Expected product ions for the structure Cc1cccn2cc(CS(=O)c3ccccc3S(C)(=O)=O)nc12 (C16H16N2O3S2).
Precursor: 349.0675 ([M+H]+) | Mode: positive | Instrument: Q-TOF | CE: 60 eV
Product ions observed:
92.049 40; 93.057 104; 118.065 38; 119.061 87 C7H7N2+; 131.061 99 C8H7N2+;
145.076 489 C9H9N2+; 146.084 1000 C9H10N2+
CCS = 174.7
